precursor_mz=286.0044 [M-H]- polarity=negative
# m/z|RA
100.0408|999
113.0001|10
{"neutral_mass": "287.0116", "formula": "C12H11Cl2NO3", "smiles": "O=C(Cc1cc(Cl)ccc1Cl)NC1(C(=O)O)CC1", "instrument": "Bruker timsTOF Pro 2", "collision_energy": "60 eV", "ccs": "232.0"}
